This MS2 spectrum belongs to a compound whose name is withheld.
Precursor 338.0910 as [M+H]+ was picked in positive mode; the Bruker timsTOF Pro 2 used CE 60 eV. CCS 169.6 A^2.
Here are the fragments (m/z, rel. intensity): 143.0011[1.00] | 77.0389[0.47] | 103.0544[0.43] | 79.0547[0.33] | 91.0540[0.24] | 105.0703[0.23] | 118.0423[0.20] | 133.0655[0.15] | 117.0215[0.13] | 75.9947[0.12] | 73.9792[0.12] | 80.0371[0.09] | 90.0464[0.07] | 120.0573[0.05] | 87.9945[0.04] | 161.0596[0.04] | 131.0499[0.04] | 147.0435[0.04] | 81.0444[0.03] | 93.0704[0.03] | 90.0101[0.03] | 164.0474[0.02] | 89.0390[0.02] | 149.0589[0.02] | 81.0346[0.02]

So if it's [M+H]+, the molecule itself is 338.0910 - 1.0073 = 337.0837 Da.
Of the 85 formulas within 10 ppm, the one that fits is C15H16ClN3O4 (+2.3 ppm, RDBE 9).
Consistent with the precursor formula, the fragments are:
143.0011 C5H4ClN2O+, loss of C10H13NO3
133.0655 C9H9O+, loss of C6H8ClN3O3
105.0703 C8H9+, loss of C7H8ClN3O4
103.0544 C8H7+, loss of C7H10ClN3O4
91.0540 C7H7+, loss of C8H10ClN3O4; benzyl/tropylium
79.0547 C6H7+, loss of C9H10ClN3O4
77.0389 C6H5+, loss of C9H12ClN3O4; phenyl
Pieces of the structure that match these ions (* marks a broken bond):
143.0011 *C(=O)c1c(Cl)cnn1C
133.0655 *CCc1ccc(*)cc1OC
Structure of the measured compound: 4-{2-[(4-chloro-1-methyl-1H-pyrazol-5-yl)formamido]ethyl}-3-methoxybenzoic acid, C15H16ClN3O4, O=C(NCCc1ccc(C(=O)O)cc1OC)c1c(Cl)cnn1C.
